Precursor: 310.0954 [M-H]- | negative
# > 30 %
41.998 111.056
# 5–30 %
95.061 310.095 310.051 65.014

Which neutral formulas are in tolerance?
C10H16F3N5OS (-0.3 ppm), C14H21Cl2F2N (+2.5 ppm), C15H13N5O3 (+2.7 ppm), C14H18ClN3O3 (-3.2 ppm); 20 CHNOPSFCl formulas within 5 ppm
Which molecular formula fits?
C14H18ClN3O3
Structural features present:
urea, carbamate, benzene ring, piperazine, aryl chloride
Give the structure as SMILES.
c1ccc(Cl)cc1NC(=O)N1CCN(C(=O)OCC)CC1
Instrument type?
Orbitrap ID-X, MSn scans merged into one pseudo-MS2
Collision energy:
stepped or merged NCE 20/30/40/45/60
